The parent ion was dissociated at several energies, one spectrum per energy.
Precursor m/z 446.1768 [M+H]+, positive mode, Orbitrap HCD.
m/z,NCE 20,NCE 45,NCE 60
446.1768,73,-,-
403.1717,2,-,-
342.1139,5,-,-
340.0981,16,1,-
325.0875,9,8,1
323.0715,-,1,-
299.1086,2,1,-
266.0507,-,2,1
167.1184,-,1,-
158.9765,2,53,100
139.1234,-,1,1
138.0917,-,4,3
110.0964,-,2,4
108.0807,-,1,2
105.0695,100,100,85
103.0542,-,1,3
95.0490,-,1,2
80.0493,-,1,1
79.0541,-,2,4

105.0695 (C8H9+) dominates at low energy and 158.9765 (C7H5Cl2+) at high energy.
What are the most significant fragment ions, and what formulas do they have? 340.0981 C16H20Cl2N3O+; 158.9765 C7H5Cl2+; 105.0695 C8H9+
Formula: C24H29Cl2N3O
State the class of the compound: Organoheterocyclic compounds > Azaspirodecane derivatives
Best-matching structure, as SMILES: Cc1ccc(CNC(=O)N2CCCC3(CCN(Cc4ccc(Cl)c(Cl)c4)C3)C2)cc1
